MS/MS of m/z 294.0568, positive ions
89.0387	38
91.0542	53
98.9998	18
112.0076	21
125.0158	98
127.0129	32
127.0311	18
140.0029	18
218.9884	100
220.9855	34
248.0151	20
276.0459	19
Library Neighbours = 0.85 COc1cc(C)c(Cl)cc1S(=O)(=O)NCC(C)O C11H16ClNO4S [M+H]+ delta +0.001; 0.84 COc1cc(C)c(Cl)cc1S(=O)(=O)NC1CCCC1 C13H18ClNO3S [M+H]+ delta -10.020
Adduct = [M+H]+
Formula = C11H16ClNO4S
Fragments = 276.0459 C11H15ClNO3S+, 248.0151 C9H11ClNO3S+, 218.9884 C8H8ClO3S+, 127.0311 C7H8Cl+, 125.0158 C7H6Cl+, 91.0542 C7H7+, 89.0387 C7H5+
Neutral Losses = H2O (water) to 276.0459
Diagnostic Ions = 125.0158 = chlorobenzyl
Rdbe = 4
Groups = alcohol, methoxy, sulfonamide, benzene ring, aryl chloride
Smiles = COc1cc(C)c(Cl)cc1S(=O)(=O)NCCCO
Instrument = Bruker timsTOF Pro 2
Collision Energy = 20/40/60 eV combined
Ccs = 161.9
